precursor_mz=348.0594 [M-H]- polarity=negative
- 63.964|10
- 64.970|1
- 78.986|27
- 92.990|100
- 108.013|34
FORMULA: C13H17ClFN3O3S
PRECURSOR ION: C13H16ClFN3O3S-
FRAGMENTS: 108.013 C2H6NO2S-, 78.986 CH3O2S-, 63.964 O2S-
SMILES: c1(Cl)cc(N2CCC(NC(=O)CS(=O)(=O)NC)C2)ccc1F
INSTRUMENT: Bruker timsTOF Pro 2
COLLISION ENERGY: 60 eV
CCS: 178.7
